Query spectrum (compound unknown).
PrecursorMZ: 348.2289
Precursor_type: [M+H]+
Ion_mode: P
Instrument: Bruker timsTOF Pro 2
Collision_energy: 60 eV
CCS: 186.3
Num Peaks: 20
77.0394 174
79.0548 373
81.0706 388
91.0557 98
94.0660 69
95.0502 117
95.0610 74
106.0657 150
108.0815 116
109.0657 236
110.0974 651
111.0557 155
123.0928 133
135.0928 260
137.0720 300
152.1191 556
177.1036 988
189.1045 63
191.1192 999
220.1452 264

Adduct [M+H]+ -> M = 348.2289 - 1.0073 = 347.2216 Da
Mass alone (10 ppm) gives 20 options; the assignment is C19H29N3O3, error +2.1 ppm, RDBE 7.
Breaking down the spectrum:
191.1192 C11H15N2O+, loss of C8H15NO2
177.1036 C10H13N2O+, loss of C9H17NO2
152.1191 C8H14N3+, loss of C11H16O3
110.0974 C7H12N+, loss of C12H18N2O3
81.0706 C6H9+, loss of C13H21N3O3
Conclusion: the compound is CCC(CC)(CO)C(=O)N1CC2CCCC2(c2nnc(C3CC3)o2)C1, formula C19H29N3O3.
